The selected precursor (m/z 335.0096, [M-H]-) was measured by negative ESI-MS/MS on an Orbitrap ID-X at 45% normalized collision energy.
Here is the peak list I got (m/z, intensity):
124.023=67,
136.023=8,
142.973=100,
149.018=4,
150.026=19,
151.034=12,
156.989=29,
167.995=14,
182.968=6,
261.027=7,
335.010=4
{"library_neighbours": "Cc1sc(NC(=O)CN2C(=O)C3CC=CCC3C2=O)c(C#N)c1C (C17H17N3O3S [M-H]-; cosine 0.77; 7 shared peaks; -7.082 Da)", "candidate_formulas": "C17H8ClF3O2 (+1.1 ppm), C7H15Cl2FN6S2 (+2.4 ppm), C15H13ClN2OS2 (+3.3 ppm), C17H5FN2O5 (-4.1 ppm), C13HF5N6 (-4.2 ppm); 63 CHNOPSFCl formulas within 5 ppm", "formula": "C15H13ClN2OS2", "fragments": "182.968 C8H4ClOS-; 167.995 C7H6NS2-; 156.989 C7H6ClS-; 151.034 C7H7N2S-; 150.026 C7H6N2S-; 142.973 C6H4ClS-; 136.023 C7H6NS-; 124.023 C6H6NS-", "smiles": "Cc1sc(NC(=O)CSc2ccc(Cl)cc2)c(C#N)c1C"}
